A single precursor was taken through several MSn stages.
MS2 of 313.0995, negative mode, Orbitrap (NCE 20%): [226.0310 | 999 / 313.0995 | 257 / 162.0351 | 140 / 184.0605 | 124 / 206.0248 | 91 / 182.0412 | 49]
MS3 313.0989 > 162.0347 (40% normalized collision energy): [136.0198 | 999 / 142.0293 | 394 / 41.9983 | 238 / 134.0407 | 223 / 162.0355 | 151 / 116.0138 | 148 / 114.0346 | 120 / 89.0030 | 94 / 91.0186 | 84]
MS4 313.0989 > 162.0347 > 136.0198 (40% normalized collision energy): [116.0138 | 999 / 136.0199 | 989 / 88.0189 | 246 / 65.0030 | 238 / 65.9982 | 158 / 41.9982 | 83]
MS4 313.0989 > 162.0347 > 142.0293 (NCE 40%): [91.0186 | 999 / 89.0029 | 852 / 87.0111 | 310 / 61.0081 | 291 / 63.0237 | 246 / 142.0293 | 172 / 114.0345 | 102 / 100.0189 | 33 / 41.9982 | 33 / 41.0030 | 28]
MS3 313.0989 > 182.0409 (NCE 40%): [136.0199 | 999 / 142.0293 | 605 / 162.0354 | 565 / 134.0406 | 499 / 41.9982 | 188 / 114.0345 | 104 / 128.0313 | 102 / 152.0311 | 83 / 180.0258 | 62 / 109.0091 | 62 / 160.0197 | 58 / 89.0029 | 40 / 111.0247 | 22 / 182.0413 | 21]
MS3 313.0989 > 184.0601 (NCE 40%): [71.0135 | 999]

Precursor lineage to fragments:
C14H15F2N2O4- -(C6H5F2N)-> C8H10NO4-
Precursor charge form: [M-H]-. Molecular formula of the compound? C14H16F2N2O4. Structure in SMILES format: O=C(CC(C(=O)O)N1CCOCC1)Nc1ccc(F)cc1F.
